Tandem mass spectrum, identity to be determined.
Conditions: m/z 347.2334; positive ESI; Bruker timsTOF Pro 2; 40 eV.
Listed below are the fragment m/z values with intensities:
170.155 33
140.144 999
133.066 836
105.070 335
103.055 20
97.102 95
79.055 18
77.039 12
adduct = [M+H]+
formula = C20H30N2O3
smiles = CC(NCC1CCCCC1)C(O)C(=O)NC1CCOc2ccccc21
name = rac-(2R,3S)-3-[(cyclohexylmethyl)amino]-N-(3,4-dihydro-2H-1-benzopyran-4-yl)-2-hydroxybutanamide
